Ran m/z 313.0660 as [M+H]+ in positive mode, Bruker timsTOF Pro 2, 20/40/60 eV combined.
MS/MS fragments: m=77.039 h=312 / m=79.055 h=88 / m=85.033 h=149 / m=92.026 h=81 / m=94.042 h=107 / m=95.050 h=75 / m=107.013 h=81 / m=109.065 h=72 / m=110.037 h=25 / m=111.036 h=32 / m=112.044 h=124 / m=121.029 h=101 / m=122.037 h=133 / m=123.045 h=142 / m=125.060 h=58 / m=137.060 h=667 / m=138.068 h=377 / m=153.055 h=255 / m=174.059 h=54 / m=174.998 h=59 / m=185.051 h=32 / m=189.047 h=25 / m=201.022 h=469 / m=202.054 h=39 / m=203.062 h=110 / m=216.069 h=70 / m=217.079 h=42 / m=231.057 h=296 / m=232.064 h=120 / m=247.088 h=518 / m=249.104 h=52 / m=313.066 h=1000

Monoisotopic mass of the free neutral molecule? 312.0580. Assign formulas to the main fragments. 201.022 C8H9O4S+; 174.998 C5H4FN2O2S+; 137.060 C8H9O2+; 109.065 C7H9O+; 92.026 C6H4O+. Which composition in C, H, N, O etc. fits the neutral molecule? C13H13FN2O4S. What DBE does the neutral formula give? 8. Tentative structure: COc1ccc(S(=O)(=O)Nc2ccc(F)cn2)cc1OC.
